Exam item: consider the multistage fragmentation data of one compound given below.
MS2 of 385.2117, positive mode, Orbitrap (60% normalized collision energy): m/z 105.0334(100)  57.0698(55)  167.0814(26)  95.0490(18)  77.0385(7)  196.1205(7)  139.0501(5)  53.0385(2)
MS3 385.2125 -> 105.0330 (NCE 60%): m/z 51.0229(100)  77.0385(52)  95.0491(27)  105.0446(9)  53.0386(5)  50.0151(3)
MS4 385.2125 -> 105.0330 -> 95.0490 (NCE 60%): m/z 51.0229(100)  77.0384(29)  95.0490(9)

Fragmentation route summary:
C22H29N2O4+ -(C15H24N2O3)-> C7H5O+
adduct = [M+H]+
formula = C22H28N2O4
smiles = C(C)Oc1cc(NC(=O)c2ccccc2)c(OCC)cc1NC(=O)C(C)(C)C
